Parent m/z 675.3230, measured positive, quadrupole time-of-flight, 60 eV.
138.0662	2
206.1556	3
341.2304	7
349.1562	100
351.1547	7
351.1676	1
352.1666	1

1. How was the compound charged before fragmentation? [2M+Na]+
2. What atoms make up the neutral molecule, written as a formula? C16H26N2O3S
3. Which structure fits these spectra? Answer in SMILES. O=C(NCCS(=O)(=O)NC1CC1)C12CC3CC(CC(C3)C1)C2
